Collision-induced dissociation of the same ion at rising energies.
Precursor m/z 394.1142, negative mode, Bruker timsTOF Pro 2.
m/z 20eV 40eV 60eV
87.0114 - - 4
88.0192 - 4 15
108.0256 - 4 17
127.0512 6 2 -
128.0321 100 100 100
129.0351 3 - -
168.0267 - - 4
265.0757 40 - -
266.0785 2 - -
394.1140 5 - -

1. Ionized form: [M-H]-
2. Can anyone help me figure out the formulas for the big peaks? 265.0757 C13H14ClN2O2-; 128.0321 C6H4F2N-; 108.0256 C6H3FN-; 88.0192 C6H2N-
3. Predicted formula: C19H20ClF2N3O2
4. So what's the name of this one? N-[2-(4-chlorophenyl)ethyl]-2-({[(3,5-difluorophenyl)carbamoyl]methyl}(methyl)amino)acetamide
5. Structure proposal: CN(CC(=O)NCCc1ccc(Cl)cc1)CC(=O)Nc1cc(F)cc(F)c1
